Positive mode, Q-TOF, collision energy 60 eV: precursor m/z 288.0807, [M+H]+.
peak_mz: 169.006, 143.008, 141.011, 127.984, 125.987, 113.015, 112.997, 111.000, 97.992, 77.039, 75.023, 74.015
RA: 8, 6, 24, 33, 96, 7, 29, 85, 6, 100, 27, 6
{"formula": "C13H15ClFNO3", "diagnostic_ions": "77.039 = phenyl", "smiles": "COc1cc(C(=O)N2CC(F)CC2CO)ccc1Cl"}
